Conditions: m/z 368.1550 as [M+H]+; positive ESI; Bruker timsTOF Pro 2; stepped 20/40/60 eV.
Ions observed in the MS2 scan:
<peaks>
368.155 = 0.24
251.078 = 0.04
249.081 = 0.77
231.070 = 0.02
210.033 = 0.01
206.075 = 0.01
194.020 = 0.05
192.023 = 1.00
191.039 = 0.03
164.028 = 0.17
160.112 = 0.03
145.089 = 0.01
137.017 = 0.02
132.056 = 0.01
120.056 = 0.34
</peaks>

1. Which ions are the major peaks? 249.081 C11H13N4OS+, 192.023 C8H6N3OS+, 191.039 C8H7N4S+, 164.028 C7H6N3S+, 160.112 C11H14N+
2. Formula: C19H21N5OS
3. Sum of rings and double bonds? 12
4. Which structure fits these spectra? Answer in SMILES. CC(CNC(=O)c1csc(-c2cnn(C)c2)n1)N1CCc2ccccc21
